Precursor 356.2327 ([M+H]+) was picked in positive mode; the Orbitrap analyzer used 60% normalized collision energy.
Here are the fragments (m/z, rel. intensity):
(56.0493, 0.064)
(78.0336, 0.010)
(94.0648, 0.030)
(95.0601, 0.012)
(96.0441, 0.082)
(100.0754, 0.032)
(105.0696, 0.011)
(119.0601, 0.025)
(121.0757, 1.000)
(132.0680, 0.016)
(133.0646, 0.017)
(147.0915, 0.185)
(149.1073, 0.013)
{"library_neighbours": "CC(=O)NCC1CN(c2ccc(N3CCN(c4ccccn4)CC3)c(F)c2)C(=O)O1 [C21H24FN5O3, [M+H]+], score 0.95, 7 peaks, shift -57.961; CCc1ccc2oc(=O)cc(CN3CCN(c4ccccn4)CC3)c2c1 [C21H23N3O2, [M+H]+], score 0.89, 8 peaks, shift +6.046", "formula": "C21H29N3O2", "precursor_ion": "C21H30N3O2+", "fragments": "147.0915 C9H11N2+; 121.0757 C7H9N2+; 100.0754 C5H10NO+; 96.0441 C5H6NO+; 56.0493 C3H6N+", "rdbe": "9", "groups": "alcohol, tertiary amine, benzene ring, pyridine, piperazine", "smiles": "CCCc1ccc(OCC(O)CN2CCN(c3ccccn3)CC2)cc1"}
